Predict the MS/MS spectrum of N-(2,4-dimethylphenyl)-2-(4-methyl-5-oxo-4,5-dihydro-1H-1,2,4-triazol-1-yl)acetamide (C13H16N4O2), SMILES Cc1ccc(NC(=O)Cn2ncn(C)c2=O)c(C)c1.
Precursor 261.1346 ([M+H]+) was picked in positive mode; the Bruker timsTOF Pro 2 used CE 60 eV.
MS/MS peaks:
77.039; 57 <C6H5+> | 79.055; 57 | 91.056; 21 <C7H7+> | 100.053; 14 <C3H6N3O+> | 105.069; 40 <C8H9+> | 106.067; 15 <C7H8N+> | 112.052; 100 <C4H6N3O+> | 118.066; 14 <C8H8N+> | 119.075; 15 <C8H9N+> | 120.082; 19 <C8H10N+> |
134.097; 52 <C9H12N+>
CCS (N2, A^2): 158.9
